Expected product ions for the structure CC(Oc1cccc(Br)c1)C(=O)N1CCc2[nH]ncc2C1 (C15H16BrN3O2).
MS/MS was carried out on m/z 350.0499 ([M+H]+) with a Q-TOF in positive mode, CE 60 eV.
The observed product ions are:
```
m/z=80.050 | rel=138 | id=C5H6N+
m/z=91.055 | rel=63 | id=C7H7+
m/z=93.045 | rel=48 | id=C5H5N2+
m/z=95.061 | rel=821 | id=C5H7N2+
m/z=96.069 | rel=390 | id=C5H8N2+
m/z=105.045 | rel=201 | id=C6H5N2+
m/z=107.060 | rel=125 | id=C6H7N2+
m/z=120.057 | rel=146 | id=C6H6N3+
m/z=122.072 | rel=999 | id=C6H8N3+
m/z=124.088 | rel=93 | id=C6H10N3+
m/z=152.095 | rel=47
m/z=154.950 | rel=151 | id=C6H4Br+
```
